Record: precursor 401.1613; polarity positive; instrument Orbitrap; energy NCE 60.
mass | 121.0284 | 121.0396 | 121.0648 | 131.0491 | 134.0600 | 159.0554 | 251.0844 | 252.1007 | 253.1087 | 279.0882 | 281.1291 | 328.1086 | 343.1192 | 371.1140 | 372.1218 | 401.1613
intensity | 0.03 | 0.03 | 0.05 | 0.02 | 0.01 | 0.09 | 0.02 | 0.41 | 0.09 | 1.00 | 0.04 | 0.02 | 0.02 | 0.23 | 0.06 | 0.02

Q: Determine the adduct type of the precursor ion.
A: [M+H]+
Q: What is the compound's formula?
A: C23H20N4O3
Q: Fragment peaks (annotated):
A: 372.1218 C21H16N4O3+, 371.1140 C21H15N4O3+, 279.0882 C15H11N4O2+, 253.1087 C14H13N4O+, 121.0648 C8H9O+
Q: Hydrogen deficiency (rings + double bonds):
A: 16
Q: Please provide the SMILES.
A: CCOc1ccccc1C(=O)Nc1ccc(-n2c(C)nc3ncccc3c2=O)cc1
